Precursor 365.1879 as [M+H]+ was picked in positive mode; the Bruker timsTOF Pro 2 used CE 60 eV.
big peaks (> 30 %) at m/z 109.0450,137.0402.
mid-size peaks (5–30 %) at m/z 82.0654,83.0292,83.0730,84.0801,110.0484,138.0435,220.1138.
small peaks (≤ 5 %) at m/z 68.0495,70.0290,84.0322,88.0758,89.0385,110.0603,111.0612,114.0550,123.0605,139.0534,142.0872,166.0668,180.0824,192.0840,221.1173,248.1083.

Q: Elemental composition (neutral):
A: C19H25FN2O4
Q: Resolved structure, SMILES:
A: O=C(C1CCN(Cc2cc(F)cc3c2OCOC3)CC1)N1CCOCC1
